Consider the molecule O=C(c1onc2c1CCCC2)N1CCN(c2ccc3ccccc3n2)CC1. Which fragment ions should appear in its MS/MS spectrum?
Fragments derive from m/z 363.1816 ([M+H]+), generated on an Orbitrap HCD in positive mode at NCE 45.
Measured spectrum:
BIG PEAKS at m/z 171.092 [C11H11N2+] / 145.076 [C9H9N2+].
MID-SIZE PEAKS at m/z 212.118 [C13H14N3+] / 197.107 [C13H13N2+] / 193.097 [C10H13N2O2+] / 150.055 [C8H8NO2+] / 122.060 [C7H8NO+] / 94.065 [C6H8N+].
